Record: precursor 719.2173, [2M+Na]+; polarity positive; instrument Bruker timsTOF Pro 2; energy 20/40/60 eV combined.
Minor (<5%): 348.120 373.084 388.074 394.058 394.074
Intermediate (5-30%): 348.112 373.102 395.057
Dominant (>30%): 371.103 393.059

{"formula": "C17H20N2O4S", "fragments": "371.103 C17H20N2NaO4S+", "rdbe": "9"}
